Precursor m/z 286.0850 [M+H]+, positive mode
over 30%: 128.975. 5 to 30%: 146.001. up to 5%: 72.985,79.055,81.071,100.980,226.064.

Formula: C13H16ClNO4
Precursor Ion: C13H17ClNO4+
Groups: ester, amide, methoxy, furan, aryl chloride
Smiles: c1(Cl)ccc(C(=O)NC2(C(=O)OC)CCCCC2)o1
Instrument: Bruker timsTOF Pro 2
Collision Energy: 40 eV
